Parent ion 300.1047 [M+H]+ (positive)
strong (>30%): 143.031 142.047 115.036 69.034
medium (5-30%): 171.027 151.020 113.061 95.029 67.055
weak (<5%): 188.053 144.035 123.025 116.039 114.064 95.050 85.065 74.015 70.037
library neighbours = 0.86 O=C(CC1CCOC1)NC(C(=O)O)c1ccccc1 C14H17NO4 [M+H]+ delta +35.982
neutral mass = 299.0969
candidate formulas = C7H15F2N7O2S (-0.6 ppm), C12H18ClN5S (+0.9 ppm), C14H15F2NO4 (+1.7 ppm), C12H17F4NOS (+2.4 ppm), C9H19ClFN5OS (-2.9 ppm); 39 CHNOPSFCl formulas within 10 ppm
formula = C14H15F2NO4
smiles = O=C(CC1CCOC1)NC(C(=O)O)c1cc(F)ccc1F
name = 2-(2,5-difluorophenyl)-2-[2-(oxolan-3-yl)acetamido]acetic acid
instrument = Bruker timsTOF Pro 2
collision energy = 40 eV
ccs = 166.1
